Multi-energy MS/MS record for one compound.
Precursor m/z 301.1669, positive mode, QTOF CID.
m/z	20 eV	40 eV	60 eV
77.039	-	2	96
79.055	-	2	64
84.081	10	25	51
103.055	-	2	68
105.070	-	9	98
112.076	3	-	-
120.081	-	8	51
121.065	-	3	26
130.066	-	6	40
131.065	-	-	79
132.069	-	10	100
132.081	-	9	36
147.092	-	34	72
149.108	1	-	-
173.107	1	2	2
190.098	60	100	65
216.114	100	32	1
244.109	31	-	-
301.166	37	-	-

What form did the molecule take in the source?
[M+H]+
Molecular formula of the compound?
C16H20N4O2
SMILES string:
c1c(C)ccc(C)c1-n1cnc(=O)n1C(C)C(=O)NC1CC1
Common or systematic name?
N-cyclopropyl-2-[2-(2,5-dimethylphenyl)-5-oxo-2,5-dihydro-1H-1,2,4-triazol-1-yl]propanamide
